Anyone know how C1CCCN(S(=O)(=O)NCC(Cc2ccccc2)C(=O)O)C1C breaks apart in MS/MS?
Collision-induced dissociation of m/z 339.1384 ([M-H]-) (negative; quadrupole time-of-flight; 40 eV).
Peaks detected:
above 30% of base peak: 107.976. 5-30%: 79.958 [O3S-],240.034 [C10H10NO4S-],80.966,77.966 [NO2S-],177.070 [C6H13N2O2S-]. below 5%: 96.960 [HO4S-],121.955.
Collision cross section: 180.1
